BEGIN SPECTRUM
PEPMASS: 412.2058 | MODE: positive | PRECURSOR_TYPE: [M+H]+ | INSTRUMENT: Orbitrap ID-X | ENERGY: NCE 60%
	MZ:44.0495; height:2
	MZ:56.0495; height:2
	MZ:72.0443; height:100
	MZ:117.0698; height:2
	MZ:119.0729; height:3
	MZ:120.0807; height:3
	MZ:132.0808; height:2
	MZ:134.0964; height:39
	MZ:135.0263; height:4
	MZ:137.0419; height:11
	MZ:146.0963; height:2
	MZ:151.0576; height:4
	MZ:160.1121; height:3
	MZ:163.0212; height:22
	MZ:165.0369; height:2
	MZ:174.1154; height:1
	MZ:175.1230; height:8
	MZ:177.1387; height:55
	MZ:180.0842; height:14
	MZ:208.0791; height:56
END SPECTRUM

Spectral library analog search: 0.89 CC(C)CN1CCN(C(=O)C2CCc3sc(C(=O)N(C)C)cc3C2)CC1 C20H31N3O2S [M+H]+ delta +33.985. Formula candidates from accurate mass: C17H28F3N3O5 (+1.0 ppm), C23H29N3O2S (+1.2 ppm), C16H32ClFN5O2P (+4.6 ppm), C15H34ClN7S2 (-5.0 ppm); 46 CHNOPSFCl formulas within 5 ppm. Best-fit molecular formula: C23H29N3O2S. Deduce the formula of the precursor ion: C23H30N3O2S+. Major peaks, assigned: 208.0791 C11H14NOS+, 177.1387 C11H17N2+, 163.0212 C9H7OS+, 134.0964 C9H12N+, 72.0443 C3H6NO+. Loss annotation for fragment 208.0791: C12H16N2O. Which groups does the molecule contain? amide, aniline nitrogen, benzene ring, piperazine, thiophene. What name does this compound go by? N,N-DIMETHYL-5-[4-(3-METHYLPHENYL)PIPERAZINE-1-CARBONYL]-4,5,6,7-TETRAHYDRO-1-BENZOTHIOPHENE-2-CARBOXAMIDE. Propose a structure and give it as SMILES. Cc1cccc(N2CCN(C(=O)C3CCc4sc(C(=O)N(C)C)cc4C3)CC2)c1.
